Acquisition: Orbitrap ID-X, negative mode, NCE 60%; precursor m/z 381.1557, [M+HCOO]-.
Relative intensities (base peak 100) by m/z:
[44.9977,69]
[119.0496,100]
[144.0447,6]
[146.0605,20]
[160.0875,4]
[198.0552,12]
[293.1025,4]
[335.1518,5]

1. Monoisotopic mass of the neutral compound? 336.1586
2. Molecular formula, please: C19H20N4O2
3. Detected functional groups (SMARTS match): amide, phenol, benzene ring, pyridine, pyrazole
4. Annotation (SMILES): c1(C(=O)N2CCc3ccc(O)cc3C2)cnc2c(cnn2C(C)C)c1
